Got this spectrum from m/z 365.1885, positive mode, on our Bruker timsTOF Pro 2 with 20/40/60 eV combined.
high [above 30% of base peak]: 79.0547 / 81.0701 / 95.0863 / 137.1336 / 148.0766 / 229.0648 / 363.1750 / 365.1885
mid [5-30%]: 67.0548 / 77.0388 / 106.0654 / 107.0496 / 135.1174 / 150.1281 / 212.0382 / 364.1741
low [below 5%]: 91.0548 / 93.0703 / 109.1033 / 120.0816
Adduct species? [M+H]+. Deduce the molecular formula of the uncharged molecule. C19H28N2O3S. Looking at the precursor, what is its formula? C19H29N2O3S+. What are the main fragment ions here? 148.0766 C9H10NO+, 137.1336 C10H17+, 81.0701 C6H9+. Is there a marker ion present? 77.0388 = phenyl. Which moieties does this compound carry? amide, sulfonamide, benzene ring. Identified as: N-[2-methyl-5-({1,3,3-trimethylbicyclo[2.2.1]heptan-2-yl}sulfamoyl)phenyl]acetamide. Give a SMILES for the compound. CC(=O)Nc1cc(S(=O)(=O)NC2C3(C)CCC(C3)C2(C)C)ccc1C.
